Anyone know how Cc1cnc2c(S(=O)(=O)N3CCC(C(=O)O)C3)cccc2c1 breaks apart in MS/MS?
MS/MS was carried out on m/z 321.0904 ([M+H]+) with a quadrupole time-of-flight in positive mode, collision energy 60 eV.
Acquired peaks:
89.039:4 115.055:100 116.054:17 140.050:8[C10H6N+] 141.057:7 142.066:26[C10H8N+]
